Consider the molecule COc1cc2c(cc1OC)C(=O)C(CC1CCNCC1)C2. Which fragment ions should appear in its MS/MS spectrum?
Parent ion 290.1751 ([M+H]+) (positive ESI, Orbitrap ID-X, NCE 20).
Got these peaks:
STRONG [30-100%]: 290.175 [C17H24NO3+]. MEDIUM [5-30%]: 272.164 [C17H22NO2+] 273.148 [C17H21O3+]. WEAK [0-5%]: 82.065 [C5H8N+] 189.091 [C12H13O2+] 261.148 [C16H21O3+].
